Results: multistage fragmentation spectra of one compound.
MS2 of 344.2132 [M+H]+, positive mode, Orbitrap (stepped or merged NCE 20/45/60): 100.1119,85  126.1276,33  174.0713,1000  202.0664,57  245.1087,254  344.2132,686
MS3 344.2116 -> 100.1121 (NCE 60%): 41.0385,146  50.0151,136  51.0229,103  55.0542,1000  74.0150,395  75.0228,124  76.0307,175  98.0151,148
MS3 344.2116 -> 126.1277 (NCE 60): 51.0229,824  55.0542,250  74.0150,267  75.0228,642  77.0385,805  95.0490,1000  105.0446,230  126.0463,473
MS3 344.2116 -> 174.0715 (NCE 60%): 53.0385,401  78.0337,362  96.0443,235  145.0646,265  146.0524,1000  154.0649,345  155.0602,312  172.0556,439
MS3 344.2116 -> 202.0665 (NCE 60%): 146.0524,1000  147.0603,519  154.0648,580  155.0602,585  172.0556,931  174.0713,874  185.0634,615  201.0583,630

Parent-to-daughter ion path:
C20H27FN3O+ -(C14H13FN2O)-> C6H14N+
C20H27FN3O+ -(C12H11FN2O)-> C8H16N+
C20H27FN3O+ -(C9H18N2O)-> C11H9FN+
C20H27FN3O+ -(C8H18N2)-> C12H9FNO+
formula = C20H26FN3O
name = 2-[1-(4-FLUOROPHENYL)-1H-PYRROL-2-YL]-N-[2-(2-METHYLPIPERIDIN-1-YL)ETHYL]ACETAMIDE
smiles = CC1CCCCN1CCNC(=O)Cc1cccn1-c1ccc(F)cc1
